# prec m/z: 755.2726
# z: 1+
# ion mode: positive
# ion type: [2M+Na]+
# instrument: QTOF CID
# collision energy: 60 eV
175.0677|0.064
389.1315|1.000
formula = C18H23FN2O3S
